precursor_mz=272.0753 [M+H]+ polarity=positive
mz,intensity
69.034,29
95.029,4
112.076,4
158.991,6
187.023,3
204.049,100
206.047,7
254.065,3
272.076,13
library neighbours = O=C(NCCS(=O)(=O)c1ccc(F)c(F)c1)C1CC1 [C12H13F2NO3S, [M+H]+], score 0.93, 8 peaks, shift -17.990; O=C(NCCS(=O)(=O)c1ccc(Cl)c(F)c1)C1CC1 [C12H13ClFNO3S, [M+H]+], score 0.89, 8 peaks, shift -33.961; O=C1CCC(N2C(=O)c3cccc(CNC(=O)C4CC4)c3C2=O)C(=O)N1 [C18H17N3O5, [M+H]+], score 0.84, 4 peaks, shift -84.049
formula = C12H14FNO3S
smiles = O=C(NCCS(=O)(=O)c1ccccc1F)C1CC1
instrument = Bruker timsTOF Pro 2
collision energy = stepped 20/40/60 eV
ccs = 154.1
